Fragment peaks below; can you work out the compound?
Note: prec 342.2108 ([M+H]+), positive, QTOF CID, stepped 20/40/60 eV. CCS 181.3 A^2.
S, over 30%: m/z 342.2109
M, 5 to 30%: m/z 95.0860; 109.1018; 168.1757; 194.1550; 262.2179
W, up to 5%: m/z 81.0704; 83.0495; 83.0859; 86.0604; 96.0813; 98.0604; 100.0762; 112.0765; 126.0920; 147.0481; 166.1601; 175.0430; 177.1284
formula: C18H31NO3S
smiles: CS(=O)(=O)CC1(CC(=O)N2CCCC3(CCCCCC3)C2)CC1
